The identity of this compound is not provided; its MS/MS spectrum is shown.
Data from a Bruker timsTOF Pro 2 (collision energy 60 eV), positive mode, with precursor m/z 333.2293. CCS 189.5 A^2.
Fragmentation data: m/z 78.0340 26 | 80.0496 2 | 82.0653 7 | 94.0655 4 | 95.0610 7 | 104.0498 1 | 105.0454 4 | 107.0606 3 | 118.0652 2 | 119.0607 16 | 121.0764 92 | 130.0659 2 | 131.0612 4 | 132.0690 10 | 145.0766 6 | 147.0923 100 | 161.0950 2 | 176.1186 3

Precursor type [M+H]+; M(neutral) = 333.2293 - 1.0073 = 332.2220 Da.
A 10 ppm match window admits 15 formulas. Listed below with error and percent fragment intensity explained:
C11H28N10S +0.3 ppm, 49%
C18H28N4O2 +2.4 ppm, 100%
C11H25FN10O +7.0 ppm, 53%
C13H26F2N8 -8.5 ppm, 53%
C23H28N2 -9.7 ppm, 98%
Only C18H28N4O2 explains m/z 176.1186, assigning it to C10H14N3+; C23H28N2 does not.
The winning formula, C18H28N4O2, shows a +2.4 ppm deviation and RDBE 7.
Major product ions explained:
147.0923 C9H11N2+, loss of C9H18N2O2
132.0690 C8H8N2+, loss of C10H21N2O2
121.0764 C7H9N2+, loss of C11H20N2O2
119.0607 C7H7N2+, loss of C11H22N2O2
78.0340 C5H4N+, loss of C13H25N3O2
Fragment-to-structure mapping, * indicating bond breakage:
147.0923 *CCN(CC*)c1ccccn1
78.0340 *c1ccccn1
What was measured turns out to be CC1(NC(=O)CCN2CCN(c3ccccn3)CC2)CCOCC1, i.e. C18H28N4O2.
